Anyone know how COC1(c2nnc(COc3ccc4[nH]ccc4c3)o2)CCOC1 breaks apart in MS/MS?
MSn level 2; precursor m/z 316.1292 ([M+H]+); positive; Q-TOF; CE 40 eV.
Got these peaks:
97.0289 50
116.0503 45
118.0656 31
130.0657 63
133.0527 100
141.0452 41
143.0610 53
144.0568 27
146.0605 70
171.0566 44
172.0635 97
185.0729 24
